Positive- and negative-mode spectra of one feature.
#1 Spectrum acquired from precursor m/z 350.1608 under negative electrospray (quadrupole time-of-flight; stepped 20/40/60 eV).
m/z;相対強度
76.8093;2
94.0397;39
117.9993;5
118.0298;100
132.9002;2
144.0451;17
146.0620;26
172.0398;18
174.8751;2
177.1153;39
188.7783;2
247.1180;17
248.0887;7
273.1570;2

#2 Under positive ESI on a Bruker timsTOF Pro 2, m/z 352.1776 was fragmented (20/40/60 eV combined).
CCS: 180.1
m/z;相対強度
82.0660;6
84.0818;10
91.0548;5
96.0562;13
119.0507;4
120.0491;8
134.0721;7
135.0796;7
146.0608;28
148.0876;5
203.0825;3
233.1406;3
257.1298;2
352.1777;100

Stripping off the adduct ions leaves 351.1681 from 350.1608 as [M-H]-; 351.1703 from 352.1776 as [M+H]+.
What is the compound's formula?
C19H21N5O2
Main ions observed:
from the [M-H]- precursor, 177.1153 C9H13N4-; 172.0398 C10H6NO2-; 146.0620 C9H8NO-; 118.0298 C7H4NO-; 94.0397 C4H4N3-
Record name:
2-[(1-oxo-1-{4-[(pyridazin-3-yl)amino]piperidin-1-yl}propan-2-yl)oxy]benzonitrile
Any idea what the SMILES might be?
CC(Oc1ccccc1C#N)C(=O)N1CCC(Nc2cccnn2)CC1
